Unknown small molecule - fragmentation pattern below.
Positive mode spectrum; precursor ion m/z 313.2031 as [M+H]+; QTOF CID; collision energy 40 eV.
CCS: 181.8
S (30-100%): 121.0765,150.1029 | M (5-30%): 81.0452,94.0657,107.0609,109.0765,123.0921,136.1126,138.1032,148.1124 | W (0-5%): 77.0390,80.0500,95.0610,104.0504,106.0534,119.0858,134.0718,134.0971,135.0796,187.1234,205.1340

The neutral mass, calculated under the [M+H]+ assumption, is 313.2031 - 1.0073 = 312.1958 Da.
Considering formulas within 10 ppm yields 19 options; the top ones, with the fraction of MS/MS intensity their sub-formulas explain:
C15H25FN4O2 -1.1 ppm, 99%
C18H24N4O +2.6 ppm, 100%
C11H21FN10 +7.5 ppm, 99%
On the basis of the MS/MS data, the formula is C18H24N4O (+2.6 ppm; 9 rings and double bonds).
Taking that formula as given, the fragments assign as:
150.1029 C8H12N3+, loss of C10H13NO
148.1124 C10H14N+, loss of C8H11N3O
121.0765 C7H9N2+, loss of C11H16N2O
109.0765 C6H9N2+, loss of C12H16N2O
107.0609 C6H7N2+, loss of C12H18N2O
Interpreted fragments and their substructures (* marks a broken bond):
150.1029 *CN1Cc2c[nH]nc2C(C)C1
121.0765 *Cc1c[nH]nc1C(C)C*
Final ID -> Cc1cc(C)c(NC(=O)CN2Cc3c[nH]nc3C(C)C2)c(C)c1 | C18H24N4O
The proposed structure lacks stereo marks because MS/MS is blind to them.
